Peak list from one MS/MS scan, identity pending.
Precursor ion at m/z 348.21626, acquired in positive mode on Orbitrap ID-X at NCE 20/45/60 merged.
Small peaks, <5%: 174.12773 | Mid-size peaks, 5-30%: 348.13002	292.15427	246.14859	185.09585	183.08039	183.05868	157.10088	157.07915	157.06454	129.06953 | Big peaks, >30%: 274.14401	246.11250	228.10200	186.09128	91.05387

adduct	[M+H]+
formula	C20H29NO4
groups	ester, carbamate, benzene ring, piperidine
smiles	O=C(OC(C)(C)C)N1CCCC(Cc2ccccc2)(C(=O)OCC)C1
